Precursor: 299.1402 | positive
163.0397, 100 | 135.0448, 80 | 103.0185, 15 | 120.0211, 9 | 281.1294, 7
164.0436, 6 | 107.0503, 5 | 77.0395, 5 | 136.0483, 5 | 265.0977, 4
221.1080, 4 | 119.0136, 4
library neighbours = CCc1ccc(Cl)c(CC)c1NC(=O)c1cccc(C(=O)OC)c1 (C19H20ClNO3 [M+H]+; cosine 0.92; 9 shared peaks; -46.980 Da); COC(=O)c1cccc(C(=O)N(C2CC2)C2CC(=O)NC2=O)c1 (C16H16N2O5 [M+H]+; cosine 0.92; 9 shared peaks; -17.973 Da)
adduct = [M+H]+
neutral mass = 298.1317
candidate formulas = C14H19FN2O4 (+0.1 ppm), C10H18N8OS (+1.7 ppm), C17H18N2O3 (+4.0 ppm), C9H22N4O5S (+6.1 ppm), C12H16F2N6O (-8.2 ppm); 33 CHNOPSFCl formulas within 10 ppm
formula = C17H18N2O3
fragments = 163.0397 C9H7O3+, 135.0448 C8H7O2+, 103.0185 C7H3O+
groups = ester, amide, methoxy, aniline nitrogen, benzene ring
smiles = c1ccc(C(=O)OC)cc1C(=O)Nc1ccccc1N(C)C
instrument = Bruker timsTOF Pro 2
collision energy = 40 eV
